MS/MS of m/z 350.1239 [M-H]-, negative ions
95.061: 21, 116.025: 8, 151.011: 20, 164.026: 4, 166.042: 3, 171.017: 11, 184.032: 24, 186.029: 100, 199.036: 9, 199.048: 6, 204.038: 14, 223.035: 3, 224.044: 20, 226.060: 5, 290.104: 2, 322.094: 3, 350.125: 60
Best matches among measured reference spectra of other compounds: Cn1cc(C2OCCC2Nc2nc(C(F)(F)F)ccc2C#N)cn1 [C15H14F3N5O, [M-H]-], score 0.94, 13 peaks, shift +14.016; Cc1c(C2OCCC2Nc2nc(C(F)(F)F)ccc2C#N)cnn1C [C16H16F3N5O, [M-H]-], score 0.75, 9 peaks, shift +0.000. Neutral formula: C16H16F3N5O. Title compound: 2-{[(2R,3S)-2-(1,3-dimethyl-1H-pyrazol-4-yl)oxolan-3-yl]amino}-6-(trifluoromethyl)pyridine-3-carbonitrile. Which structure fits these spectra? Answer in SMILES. Cc1nn(C)cc1C1OCCC1Nc1nc(C(F)(F)F)ccc1C#N. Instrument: Bruker timsTOF Pro 2. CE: 40 eV. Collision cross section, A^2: 179.0.
